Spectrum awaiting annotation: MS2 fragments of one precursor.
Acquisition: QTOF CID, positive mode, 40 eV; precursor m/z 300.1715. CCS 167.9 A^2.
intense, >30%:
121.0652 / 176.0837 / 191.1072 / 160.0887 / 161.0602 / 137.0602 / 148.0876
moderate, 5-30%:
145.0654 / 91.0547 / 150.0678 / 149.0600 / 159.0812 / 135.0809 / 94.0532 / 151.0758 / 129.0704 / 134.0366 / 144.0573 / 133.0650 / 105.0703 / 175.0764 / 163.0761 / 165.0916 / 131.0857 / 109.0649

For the [M+H]+ case the neutral comes to 300.1715 - 1.0073 = 299.1642 Da.
10 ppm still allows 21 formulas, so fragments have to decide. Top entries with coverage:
C14H22FN3O3 -1.0 ppm, 82%
C8H23FN7O2P +2.5 ppm, 69%
C15H26NO3P -2.7 ppm, 72%
C17H21N3O2 +2.8 ppm, 98%
C14H25N3O2S -8.4 ppm, 78%
We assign C17H21N3O2, which fits the MS/MS peaks best (+2.8 ppm; RDBE = 9).
Can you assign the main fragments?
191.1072 C12H15O2+, loss of C5H7N3
161.0602 C10H9O2+, loss of C7H13N3
160.0887 C9H10N3+, loss of C8H12O2
149.0600 C9H9O2+, loss of C8H13N3
148.0876 C8H10N3+, loss of C9H12O2
145.0654 C10H9O+, loss of C7H13N3O
137.0602 C8H9O2+, loss of C9H13N3
121.0652 C8H9O+, loss of C9H13N3O
91.0547 C7H7+, loss of C10H15N3O2; benzyl/tropylium
It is 2-{[2-(2,5-dimethoxyphenyl)pyrrolidin-1-yl]methyl}pyrimidine, C17H21N3O2; SMILES string N1(Cc2ncccn2)CCCC1c1cc(OC)ccc1OC.
